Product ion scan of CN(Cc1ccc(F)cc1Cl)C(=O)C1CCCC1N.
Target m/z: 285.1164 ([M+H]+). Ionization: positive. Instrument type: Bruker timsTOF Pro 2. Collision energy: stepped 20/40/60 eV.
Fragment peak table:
285.117[26.2],268.090[5.6],174.048[59.9],143.006[100.0],112.076[21.9],108.037[3.5],107.029[6.0],84.081[10.5],69.070[4.9],67.054[6.5]
